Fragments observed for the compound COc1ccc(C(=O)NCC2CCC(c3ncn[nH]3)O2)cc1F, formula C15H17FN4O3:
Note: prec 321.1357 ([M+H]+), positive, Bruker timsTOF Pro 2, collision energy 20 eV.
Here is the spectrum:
321.137	100
303.126	10
153.035	87
152.083	28
151.098	2
134.072	6
Collision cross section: 176.2
